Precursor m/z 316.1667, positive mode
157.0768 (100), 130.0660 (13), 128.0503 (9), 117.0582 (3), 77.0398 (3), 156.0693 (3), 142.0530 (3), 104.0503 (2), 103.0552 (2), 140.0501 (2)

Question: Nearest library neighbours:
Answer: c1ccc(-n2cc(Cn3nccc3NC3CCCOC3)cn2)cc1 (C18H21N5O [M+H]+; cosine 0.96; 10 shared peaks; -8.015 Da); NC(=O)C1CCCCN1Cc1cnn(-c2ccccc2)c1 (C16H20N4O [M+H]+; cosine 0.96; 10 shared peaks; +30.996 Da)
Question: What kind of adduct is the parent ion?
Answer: [M+H]+
Question: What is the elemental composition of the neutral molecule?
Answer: C17H21N3O3
Question: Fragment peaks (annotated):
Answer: 157.0768 C10H9N2+, 128.0503 C9H6N+
Question: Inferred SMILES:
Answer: COC(=O)CC1CN(Cc2cnn(-c3ccccc3)c2)CCO1
Question: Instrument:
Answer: Bruker timsTOF Pro 2
Question: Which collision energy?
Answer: 40 eV
Question: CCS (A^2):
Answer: 181.4
